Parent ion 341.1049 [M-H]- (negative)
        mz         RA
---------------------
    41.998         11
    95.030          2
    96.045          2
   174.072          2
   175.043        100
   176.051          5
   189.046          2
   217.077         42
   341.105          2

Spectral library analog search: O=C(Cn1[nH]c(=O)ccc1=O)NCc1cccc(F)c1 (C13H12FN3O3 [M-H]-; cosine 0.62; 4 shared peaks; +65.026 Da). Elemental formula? C17H15FN4O3. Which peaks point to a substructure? 41.998 = cyanate. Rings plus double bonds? 12. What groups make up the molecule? amide, benzene ring, aryl fluoride. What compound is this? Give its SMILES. c1(C)cc(NC(=O)C(C)n2nc(-c3ccc(F)cc3)ccc2=O)on1. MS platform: Orbitrap ID-X. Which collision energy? NCE 30.
